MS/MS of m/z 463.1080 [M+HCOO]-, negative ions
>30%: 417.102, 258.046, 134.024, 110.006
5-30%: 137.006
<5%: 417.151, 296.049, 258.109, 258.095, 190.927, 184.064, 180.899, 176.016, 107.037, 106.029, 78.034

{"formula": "C22H18N4O3S", "fragments": "417.102 C22H17N4O3S-, 137.006 C7H5OS-, 134.024 C7H4NO2-, 110.006 C5H4NS-", "neutral_losses": "CH2O2 (formic acid from the adduct) to 417.102", "smiles": "O=C(CSc1ccncc1)Nc1ccc(OCc2nnc(-c3ccccc3)o2)cc1", "name": "N-{4-[(5-PHENYL-1,3,4-OXADIAZOL-2-YL)METHOXY]PHENYL}-2-(PYRIDIN-4-YLSULFANYL)ACETAMIDE", "instrument": "Orbitrap ID-X", "collision_energy": "stepped or merged NCE 15/20/60"}
